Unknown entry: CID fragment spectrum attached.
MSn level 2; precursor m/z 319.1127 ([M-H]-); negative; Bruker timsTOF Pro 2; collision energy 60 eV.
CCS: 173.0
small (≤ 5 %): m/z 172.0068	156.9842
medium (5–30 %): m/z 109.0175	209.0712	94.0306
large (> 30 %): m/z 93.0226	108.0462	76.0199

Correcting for [M-H]-, the parent compound comes out at 319.1127 + 1.0073 = 320.1200 Da.
Elemental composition C16H20N2O3S (+1.6 ppm, RDBE 8), picked from 55 formulas within 10 ppm.
Interpretation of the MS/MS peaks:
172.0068 C6H6NO3S-, loss of C10H13N
108.0462 C6H6NO-, loss of C10H13NO2S
94.0306 C5H4NO-, loss of C11H15NO2S
93.0226 C5H3NO-, loss of C11H16NO2S
76.0199 C5H2N-, loss of C11H17NO3S
The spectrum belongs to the C16H20N2O3S compound COc1ccc(S(=O)(=O)Nc2c(C)cccc2C(C)C)cn1.
